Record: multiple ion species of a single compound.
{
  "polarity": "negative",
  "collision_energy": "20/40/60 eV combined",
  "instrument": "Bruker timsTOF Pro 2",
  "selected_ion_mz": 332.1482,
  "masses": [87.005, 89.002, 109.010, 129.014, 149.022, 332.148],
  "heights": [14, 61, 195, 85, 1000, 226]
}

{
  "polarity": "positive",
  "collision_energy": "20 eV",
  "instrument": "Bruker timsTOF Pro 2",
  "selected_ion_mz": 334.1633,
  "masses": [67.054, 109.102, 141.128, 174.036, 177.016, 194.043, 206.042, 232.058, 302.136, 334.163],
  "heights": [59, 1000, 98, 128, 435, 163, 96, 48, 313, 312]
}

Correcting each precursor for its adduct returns 333.1555 from 332.1482 as [M-H]-, 333.1560 from 334.1633 as [M+H]+.
Q: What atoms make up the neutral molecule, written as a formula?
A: C16H22F3NO3
Q: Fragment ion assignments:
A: from the [M-H]- precursor, 149.022 C6H4F3O-; 109.010 C6H2FO-; 89.002 C6HO-
Q: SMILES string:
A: CCC1(CC)C(NC(=O)c2cc(C)oc2C(F)(F)F)CC1OC
